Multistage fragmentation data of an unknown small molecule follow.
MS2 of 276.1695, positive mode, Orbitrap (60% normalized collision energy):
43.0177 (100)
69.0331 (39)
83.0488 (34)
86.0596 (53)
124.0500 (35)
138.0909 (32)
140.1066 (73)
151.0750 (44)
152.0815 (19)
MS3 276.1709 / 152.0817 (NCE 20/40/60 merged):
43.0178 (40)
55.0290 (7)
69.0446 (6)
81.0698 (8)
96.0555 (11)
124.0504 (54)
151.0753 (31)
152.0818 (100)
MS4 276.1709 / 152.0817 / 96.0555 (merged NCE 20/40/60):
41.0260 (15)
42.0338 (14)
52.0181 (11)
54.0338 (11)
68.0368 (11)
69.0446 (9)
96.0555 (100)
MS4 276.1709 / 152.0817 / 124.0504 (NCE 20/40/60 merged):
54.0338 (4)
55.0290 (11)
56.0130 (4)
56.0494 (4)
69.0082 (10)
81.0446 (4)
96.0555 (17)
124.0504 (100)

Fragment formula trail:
C15H22N3O2+, minus C8H12O gives C7H10N3O+, minus C3H4O gives C4H6N3+
C15H22N3O2+, minus C8H12O gives C7H10N3O+, minus C2H4 gives C5H6N3O+
What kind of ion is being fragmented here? [M+H]+
Molecular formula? C15H21N3O2
What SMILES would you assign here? CCc1[nH]nc(NC(=O)c2cc(C(C)C)oc2C)c1C
Name: N-(3-ethyl-4-methyl-1H-pyrazol-5-yl)-2-methyl-5-(propan-2-yl)furan-3-carboxamide
